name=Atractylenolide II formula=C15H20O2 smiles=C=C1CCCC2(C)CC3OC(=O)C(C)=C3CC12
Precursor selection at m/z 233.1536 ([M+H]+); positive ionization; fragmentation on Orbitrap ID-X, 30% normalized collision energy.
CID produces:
over 30% | 233.1543 / 215.1435 / 187.1483 / 177.0913 / 159.0805 / 151.0753
5 to 30% | 133.0647 / 95.0854
